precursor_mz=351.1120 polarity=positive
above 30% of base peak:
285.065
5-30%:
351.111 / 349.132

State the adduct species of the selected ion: [M+Na]+. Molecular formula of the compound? C18H17FN2O3. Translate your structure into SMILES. c1cc(F)cc(CNC(=O)CN2C(=O)C3C4C=CC(C4)C3C2=O)c1. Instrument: Bruker timsTOF Pro 2. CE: 20 eV. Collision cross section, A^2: 181.2.
